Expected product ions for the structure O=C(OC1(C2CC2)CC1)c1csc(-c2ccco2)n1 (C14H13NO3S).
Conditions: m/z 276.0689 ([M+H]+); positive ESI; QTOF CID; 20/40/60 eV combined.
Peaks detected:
77.0385 <30%>,
78.0336 <3%>,
79.0541 <61%>,
81.0699 <44%>,
91.0541 <4%>,
105.0699 <3%>,
106.0288 <38%>,
147.0809 <9%>,
150.0015 <8%>,
177.9963 <100%>,
179.9932 <7%>,
196.0072 <7%>,
230.0638 <8%>,
258.0588 <16%>,
276.0691 <11%>
CCS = 162.6
